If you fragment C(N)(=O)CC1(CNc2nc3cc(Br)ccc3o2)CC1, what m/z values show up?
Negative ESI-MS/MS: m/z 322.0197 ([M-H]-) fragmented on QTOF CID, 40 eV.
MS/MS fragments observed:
209.9431 100 C7H3BrN2O-
78.9182 52 Br-
210.9500 51 C7H4BrN2O-
185.9552 16
195.9396 12 C7H3BrNO-
279.0146 7 C12H12BrN2O-
92.0493 2 C6H6N-
94.0649 2 C6H8N-
